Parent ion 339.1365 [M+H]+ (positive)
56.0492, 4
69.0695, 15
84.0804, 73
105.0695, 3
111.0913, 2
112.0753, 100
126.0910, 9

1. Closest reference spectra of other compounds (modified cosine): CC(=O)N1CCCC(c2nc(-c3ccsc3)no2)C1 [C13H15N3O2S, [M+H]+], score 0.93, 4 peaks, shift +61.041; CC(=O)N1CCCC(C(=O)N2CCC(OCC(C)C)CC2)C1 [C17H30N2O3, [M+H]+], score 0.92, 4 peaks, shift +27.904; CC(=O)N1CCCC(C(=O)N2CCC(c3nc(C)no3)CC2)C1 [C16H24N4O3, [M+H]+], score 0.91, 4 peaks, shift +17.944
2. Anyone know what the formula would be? C16H22N2O4S
3. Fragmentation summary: 112.0753 C6H10NO+; 84.0804 C5H10N+; 69.0695 C5H9+
4. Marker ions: 84.0804 = tetrahydropyridinium (piperidine type)
5. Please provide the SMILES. CC(=O)N1CCCC(C(=O)NS(=O)(=O)c2ccc(C)c(C)c2)C1
6. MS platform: Orbitrap ID-X
7. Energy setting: NCE 60
